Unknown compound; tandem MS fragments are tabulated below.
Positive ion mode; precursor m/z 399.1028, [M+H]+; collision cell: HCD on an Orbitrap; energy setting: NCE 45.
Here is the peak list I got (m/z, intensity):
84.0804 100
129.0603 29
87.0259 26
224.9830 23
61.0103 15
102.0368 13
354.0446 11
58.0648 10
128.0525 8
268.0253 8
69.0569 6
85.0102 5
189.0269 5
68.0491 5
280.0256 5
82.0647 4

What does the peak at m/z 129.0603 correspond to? C6H11NS+. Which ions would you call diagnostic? 58.0648 = dimethyliminium. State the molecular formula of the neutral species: C15H21F3N2O3S2. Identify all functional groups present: tertiary amine; sulfonamide; thioether; benzene ring; trifluoromethyl. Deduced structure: CN(C)CC1CSCCCN1S(=O)(=O)c1ccc(OC(F)(F)F)cc1.
